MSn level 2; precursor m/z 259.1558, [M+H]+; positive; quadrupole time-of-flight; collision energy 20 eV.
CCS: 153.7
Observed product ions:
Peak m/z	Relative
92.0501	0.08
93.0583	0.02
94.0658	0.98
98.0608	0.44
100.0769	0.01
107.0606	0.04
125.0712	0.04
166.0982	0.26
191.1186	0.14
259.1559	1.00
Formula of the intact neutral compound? C14H18N4O
Can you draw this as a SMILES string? c1cncc(CN2CCOC(Cn3cccn3)C2)c1
